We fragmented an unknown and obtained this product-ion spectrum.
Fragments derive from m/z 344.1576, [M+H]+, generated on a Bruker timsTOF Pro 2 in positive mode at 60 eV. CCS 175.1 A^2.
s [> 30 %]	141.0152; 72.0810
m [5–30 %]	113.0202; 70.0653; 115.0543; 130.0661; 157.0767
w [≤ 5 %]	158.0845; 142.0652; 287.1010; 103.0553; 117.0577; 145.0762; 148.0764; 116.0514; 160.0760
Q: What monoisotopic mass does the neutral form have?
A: 343.1496
Q: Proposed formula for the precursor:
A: C19H20F2N3O+
Q: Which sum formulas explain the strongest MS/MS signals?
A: 142.0652 C10H8N+, 141.0152 C7H3F2O+, 115.0543 C9H7+, 113.0202 C6H3F2+, 72.0810 C4H10N+, 70.0653 C4H8N+
Q: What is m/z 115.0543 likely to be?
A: C9H7+
Q: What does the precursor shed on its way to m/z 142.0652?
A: C9H12F2N2O
Q: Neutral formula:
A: C19H19F2N3O
Q: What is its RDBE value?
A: 11
Q: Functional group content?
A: amide; tertiary amine; benzene ring; indole; aryl fluoride
Q: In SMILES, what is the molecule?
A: c1cc2ccc(NC(=O)c3c(F)cccc3F)cc2n1CCN(C)C
